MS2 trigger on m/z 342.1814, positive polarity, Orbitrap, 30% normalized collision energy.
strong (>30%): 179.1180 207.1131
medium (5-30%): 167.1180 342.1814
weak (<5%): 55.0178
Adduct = [M+H]+
Neutral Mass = 341.1739
Candidate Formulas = C10H25FN7O3P (+0.2 ppm), C19H23N3O3 (+0.5 ppm), C13H29Cl2N5O (-2.3 ppm), C14H23F4N3O2 (+4.3 ppm); 21 CHNOPSFCl formulas within 5 ppm
Formula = C19H23N3O3
Smiles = CC(=O)c1cccc(NC(=O)Cn2c(C)nc(C(C)(C)C)cc2=O)c1
